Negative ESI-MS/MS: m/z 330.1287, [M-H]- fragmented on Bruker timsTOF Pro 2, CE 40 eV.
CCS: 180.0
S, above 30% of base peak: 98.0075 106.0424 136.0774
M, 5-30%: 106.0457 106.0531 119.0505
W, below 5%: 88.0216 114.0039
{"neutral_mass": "331.1354", "precursor_ion": "C17H20N3O2S-", "fragments": "136.0774 C8H10NO-; 119.0505 C8H7O-; 98.0075 C4H4NS-", "formula": "C17H21N3O2S", "rdbe": "9", "groups": "phenol; urea; benzene ring; thiazole", "smiles": "Cc1csc(C(NC(=O)NCCc2ccc(O)cc2)C2CC2)n1", "name": "3-[cyclopropyl(4-methyl-1,3-thiazol-2-yl)methyl]-1-[2-(4-hydroxyphenyl)ethyl]urea"}
